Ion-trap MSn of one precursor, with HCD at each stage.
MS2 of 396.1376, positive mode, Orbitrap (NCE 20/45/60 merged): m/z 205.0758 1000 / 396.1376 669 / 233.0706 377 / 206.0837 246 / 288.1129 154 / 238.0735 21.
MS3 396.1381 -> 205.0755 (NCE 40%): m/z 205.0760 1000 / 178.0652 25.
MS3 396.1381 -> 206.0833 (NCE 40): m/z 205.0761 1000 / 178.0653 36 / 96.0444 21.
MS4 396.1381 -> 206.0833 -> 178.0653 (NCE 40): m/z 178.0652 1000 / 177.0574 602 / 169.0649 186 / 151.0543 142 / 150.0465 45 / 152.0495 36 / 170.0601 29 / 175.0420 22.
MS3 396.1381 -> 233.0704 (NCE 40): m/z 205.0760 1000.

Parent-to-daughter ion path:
C21H22N3O3S+ -(C7H13NO3S)-> C14H9N2+
C21H22N3O3S+ -(C6H13NO2S)-> C15H9N2O+
1. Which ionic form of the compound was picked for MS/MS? [M+H]+
2. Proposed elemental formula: C21H21N3O3S
3. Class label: Organic acids and derivatives > Carboxylic acids and derivatives > Amino acids, peptides, and analogues
4. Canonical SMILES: c1cccc(-c2cc(C(=O)NC(CCSC)C(=O)OC)c3ccccc3n2)n1
